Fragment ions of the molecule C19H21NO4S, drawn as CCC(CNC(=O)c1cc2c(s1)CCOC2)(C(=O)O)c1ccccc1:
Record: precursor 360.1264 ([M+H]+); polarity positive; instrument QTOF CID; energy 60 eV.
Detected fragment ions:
|| mz || RelativeIntensity || Ion ||
|| 137.0064 || 100 || C7H5OS+ ||
|| 167.0168 || 35 || C8H7O2S+ ||
|| 109.0112 || 28 || C6H5S+ ||
|| 91.0550 || 5 || C7H7+ ||
Ion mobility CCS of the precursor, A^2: 183.8
